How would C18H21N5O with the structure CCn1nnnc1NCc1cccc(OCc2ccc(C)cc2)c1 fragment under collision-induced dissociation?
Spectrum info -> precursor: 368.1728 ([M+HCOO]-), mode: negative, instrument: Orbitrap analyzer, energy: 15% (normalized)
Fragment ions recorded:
42.0094 6
44.9978 68
218.1043 5 C10H12N5O-
322.1670 100 C18H20N5O-
